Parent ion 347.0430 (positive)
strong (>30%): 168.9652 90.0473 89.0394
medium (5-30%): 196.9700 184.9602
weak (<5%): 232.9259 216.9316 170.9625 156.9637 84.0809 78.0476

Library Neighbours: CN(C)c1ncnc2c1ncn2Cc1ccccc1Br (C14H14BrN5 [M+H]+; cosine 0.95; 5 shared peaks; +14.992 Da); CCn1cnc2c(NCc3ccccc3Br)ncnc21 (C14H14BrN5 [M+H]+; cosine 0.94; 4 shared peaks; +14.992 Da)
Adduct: [M+H]+
Formula: C13H19BrN2O2S
Groups: secondary amine, sulfonamide, benzene ring, piperidine, aryl bromide
Smiles: CNC1CCCN(S(=O)(=O)c2ccc(C)cc2Br)C1
Name: 1-(2-bromo-4-methylbenzenesulfonyl)-N-methylpiperidin-3-amine
Instrument: Bruker timsTOF Pro 2
Collision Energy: 60 eV
Ccs: 167.1
